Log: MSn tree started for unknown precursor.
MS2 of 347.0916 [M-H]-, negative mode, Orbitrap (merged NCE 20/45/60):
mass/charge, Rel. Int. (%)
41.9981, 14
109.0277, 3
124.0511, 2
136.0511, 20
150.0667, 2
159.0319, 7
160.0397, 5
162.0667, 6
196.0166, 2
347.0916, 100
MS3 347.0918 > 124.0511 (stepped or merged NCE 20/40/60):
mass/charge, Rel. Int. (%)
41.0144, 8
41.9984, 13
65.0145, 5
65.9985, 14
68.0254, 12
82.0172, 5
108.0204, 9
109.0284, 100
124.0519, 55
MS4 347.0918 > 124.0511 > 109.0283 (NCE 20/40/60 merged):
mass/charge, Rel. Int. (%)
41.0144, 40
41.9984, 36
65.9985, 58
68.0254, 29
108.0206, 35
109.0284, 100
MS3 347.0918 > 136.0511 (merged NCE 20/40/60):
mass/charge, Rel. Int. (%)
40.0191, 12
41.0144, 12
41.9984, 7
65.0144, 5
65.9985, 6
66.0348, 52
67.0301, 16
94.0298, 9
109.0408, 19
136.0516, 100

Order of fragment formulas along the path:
C16H16ClN4O3- -(C11H10ClNO2)-> C5H6N3O- -(CH3)-> C4H3N3O-
C16H16ClN4O3- -(C10H10ClNO2)-> C6H6N3O-
Proposed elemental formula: C16H17ClN4O3
Propose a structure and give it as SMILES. COc1cc(N2CCN(C(=O)c3cc(O)ccc3Cl)CC2)ncn1
